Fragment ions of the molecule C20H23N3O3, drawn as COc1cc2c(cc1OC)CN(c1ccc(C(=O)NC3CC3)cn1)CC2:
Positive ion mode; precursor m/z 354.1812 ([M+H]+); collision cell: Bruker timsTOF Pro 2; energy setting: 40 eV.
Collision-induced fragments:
(283.108 278) = C16H15N2O3+; (267.113 127) = C16H15N2O2+; (190.098 1000) = C10H12N3O+; (177.091 426) = C11H13O2+; (165.092 495) = C10H13O2+; (162.068 198) = C8H8N3O+; (161.059 170) = C10H9O2+; (150.068 165) = C7H8N3O+; (146.073 336) = C8H8N3+; (133.040 249) = C7H5N2O+; (121.040 127) = C6H5N2O+
